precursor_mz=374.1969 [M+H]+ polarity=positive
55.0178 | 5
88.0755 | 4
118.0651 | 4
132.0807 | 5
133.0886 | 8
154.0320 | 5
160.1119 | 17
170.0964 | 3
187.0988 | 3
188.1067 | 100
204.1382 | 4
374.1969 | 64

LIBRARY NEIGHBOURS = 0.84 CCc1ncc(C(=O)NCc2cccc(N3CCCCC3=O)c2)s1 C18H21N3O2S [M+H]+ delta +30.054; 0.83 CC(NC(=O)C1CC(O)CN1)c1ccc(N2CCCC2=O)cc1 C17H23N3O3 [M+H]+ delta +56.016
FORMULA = C22H23N5O
FRAGMENTS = 188.1067 C12H14NO+, 160.1119 C11H14N+, 133.0886 C9H11N+, 132.0807 C9H10N+, 55.0178 C3H3O+
RDBE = 14
SMILES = Cc1nc(NCc2cccc(N3CCCCC3=O)c2)cc(-c2ccccn2)n1
INSTRUMENT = Orbitrap ID-X
COLLISION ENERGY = NCE 20/45/60 merged
